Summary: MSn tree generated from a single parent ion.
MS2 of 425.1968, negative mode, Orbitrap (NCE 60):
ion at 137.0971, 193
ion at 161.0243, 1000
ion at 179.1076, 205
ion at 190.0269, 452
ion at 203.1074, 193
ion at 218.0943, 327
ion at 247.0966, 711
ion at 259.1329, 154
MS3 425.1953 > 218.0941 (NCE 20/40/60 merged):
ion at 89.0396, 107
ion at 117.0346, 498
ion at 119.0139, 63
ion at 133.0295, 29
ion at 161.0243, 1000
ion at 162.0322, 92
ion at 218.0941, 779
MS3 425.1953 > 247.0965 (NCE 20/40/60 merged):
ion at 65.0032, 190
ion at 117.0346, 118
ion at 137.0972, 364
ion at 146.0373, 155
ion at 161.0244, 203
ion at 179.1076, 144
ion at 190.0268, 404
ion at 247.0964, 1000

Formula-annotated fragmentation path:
C25H29O6- -(C12H15O3)-> C13H14O3-
C25H29O6- -(C11H14O2)-> C14H15O4-
1. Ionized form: [M-H]-
2. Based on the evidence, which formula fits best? C25H30O6
3. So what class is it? Isocoumarins and derivatives
4. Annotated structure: CCCCCc1cc2cc(O)cc(Oc3c(O)cc(O)cc3CCCCC)c2c(=O)o1
